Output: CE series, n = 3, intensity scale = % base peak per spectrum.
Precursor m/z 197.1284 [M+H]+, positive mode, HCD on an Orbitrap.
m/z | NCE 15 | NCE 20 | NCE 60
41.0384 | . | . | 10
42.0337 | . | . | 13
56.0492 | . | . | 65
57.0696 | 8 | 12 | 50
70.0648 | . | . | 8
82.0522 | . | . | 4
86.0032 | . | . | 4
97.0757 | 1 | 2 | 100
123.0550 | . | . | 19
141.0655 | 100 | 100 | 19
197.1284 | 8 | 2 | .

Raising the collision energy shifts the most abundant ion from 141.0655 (C6H9N2O2+) to 97.0757 (C5H9N2+).
Question: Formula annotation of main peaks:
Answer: 141.0655 C6H9N2O2+, 123.0550 C6H7N2O+, 97.0757 C5H9N2+, 57.0696 C4H9+
Question: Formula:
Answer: C10H16N2O2
Question: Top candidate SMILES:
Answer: Cc1nn(C(C)(C)C)c(C)c1C(=O)O
Question: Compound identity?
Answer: 1-tert-butyl-3,5-dimethyl-1H-pyrazole-4-carboxylic acid
